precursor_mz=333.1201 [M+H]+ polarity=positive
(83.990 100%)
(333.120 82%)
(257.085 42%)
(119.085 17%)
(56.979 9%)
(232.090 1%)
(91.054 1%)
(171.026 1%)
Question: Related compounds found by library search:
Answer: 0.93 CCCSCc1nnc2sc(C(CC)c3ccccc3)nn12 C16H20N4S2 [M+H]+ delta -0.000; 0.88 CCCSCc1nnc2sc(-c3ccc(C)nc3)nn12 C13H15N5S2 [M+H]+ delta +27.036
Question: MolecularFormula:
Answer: C16H20N4S2
Question: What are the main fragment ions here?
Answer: 257.085 C13H13N4S+; 119.085 C9H11+; 56.979 C2HS+
Question: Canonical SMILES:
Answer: CCCSCc1nnc2sc(Cc3ccc(C)c(C)c3)nn12
Question: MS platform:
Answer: Orbitrap ID-X
Question: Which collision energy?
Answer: merged NCE 15/20/30/60
